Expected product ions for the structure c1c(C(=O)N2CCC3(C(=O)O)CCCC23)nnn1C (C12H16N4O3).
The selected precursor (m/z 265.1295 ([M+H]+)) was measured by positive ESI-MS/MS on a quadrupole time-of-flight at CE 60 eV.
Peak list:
strong (>30%): 91.0549 77.0394 84.0453 80.0503 108.0811 134.0971 94.0651 120.0817
medium (5-30%): 82.0298 79.0551 93.0699 106.0659 103.0551 118.0651 105.0709 93.0576
